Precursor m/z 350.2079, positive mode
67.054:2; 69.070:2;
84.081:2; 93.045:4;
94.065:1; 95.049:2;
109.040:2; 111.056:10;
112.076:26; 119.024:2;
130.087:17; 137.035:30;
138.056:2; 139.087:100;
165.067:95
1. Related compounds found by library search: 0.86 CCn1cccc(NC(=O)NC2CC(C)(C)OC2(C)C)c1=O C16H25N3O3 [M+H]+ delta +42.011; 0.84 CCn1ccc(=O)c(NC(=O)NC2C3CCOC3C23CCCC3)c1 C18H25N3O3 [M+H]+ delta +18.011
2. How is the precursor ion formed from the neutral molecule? [M+H]+
3. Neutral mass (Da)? 349.2002
4. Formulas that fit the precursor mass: C18H27N3O4 (+1.3 ppm), C19H28FN3S (+5.2 ppm), C18H27F4NO (-6.5 ppm), C14H23N9O2 (+9.0 ppm), C13H25F2N7O2 (-9.0 ppm); 28 CHNOPSFCl formulas within 10 ppm
5. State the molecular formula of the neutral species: C18H27N3O4
6. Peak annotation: 165.067 C8H9N2O2+, 139.087 C7H11N2O+, 137.035 C6H5N2O2+, 130.087 C6H12NO2+, 112.076 C6H10NO+, 111.056 C5H7N2O+, 93.045 C5H5N2+
7. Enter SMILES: CCn1cccc(NC(=O)NC2CCCC2C(=O)OC(C)(C)C)c1=O
8. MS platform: Bruker timsTOF Pro 2
9. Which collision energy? 40 eV
10. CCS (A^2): 188.5
